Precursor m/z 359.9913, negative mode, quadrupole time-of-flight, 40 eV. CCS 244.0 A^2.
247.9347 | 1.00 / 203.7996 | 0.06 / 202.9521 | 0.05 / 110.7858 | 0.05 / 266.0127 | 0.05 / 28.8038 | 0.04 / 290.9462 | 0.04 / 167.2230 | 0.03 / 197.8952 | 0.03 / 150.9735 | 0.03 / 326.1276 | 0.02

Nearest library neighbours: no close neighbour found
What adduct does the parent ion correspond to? [M-H]-
How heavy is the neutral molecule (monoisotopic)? 360.9983
Write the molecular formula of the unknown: C13H16BrNO4S
Please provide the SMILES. CC(C1CC1)N(C)S(=O)(=O)c1ccc(C(=O)O)cc1Br
Identify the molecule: 3-bromo-4-[(1-cyclopropylethyl)(methyl)sulfamoyl]benzoic acid
